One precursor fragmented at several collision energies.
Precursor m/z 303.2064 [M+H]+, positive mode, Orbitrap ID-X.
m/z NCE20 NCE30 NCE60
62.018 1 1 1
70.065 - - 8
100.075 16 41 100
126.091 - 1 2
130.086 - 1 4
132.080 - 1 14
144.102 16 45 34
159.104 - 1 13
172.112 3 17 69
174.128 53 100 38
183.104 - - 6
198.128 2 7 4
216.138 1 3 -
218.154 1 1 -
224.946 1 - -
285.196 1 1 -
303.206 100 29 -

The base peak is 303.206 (C18H27N2O2+) when the collision energy is low and 100.075 (C5H10NO+) when it is high.
Fragmentation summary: 174.128 C12H16N+; 172.112 C12H14N+; 159.104 C11H13N+; 144.102 C7H14NO2+; 100.075 C5H10NO+
MolecularFormula: C18H26N2O2
2D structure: Cc1ccc2c(c1)c(C)c(C)n2CC(O)CN1CCOCC1
